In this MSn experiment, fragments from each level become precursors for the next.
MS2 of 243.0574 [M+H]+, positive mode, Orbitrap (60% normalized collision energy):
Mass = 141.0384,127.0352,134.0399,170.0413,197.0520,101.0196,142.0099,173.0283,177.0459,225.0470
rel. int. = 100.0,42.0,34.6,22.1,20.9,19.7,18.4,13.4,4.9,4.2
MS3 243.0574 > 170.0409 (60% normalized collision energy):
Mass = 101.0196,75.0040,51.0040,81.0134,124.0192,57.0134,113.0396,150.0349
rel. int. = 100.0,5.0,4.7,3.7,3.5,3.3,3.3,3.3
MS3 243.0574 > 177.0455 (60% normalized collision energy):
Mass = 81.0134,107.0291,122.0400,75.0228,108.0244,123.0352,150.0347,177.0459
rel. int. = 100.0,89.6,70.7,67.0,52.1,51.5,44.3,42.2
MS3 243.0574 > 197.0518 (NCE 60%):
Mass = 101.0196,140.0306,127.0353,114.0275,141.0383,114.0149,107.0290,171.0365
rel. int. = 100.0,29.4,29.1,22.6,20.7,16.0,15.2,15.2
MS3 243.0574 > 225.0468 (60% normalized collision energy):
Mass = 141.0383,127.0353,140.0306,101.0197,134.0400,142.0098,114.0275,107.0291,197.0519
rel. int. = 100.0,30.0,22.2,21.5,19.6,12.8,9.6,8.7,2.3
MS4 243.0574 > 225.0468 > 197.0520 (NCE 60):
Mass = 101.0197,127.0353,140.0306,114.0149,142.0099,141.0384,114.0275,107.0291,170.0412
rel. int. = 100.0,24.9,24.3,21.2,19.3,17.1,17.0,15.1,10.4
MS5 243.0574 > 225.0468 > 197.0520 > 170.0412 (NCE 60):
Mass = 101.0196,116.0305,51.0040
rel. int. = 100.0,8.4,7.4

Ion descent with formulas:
C10H9F2N2O3+ -(C2H3NO2)-> C8H6F2NO+
C10H9F2N2O3+ -(CH3FO2)-> C9H6FN2O+
C10H9F2N2O3+ -(CH2O2)-> C9H7F2N2O+
C10H9F2N2O3+ -(H2O)-> C10H7F2N2O2+ -(CO)-> C9H7F2N2O+ -(CHN)-> C8H6F2NO+
FORMULA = C10H8F2N2O3
SMILES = O=C(O)c1cc(N2CCNC2=O)c(F)cc1F
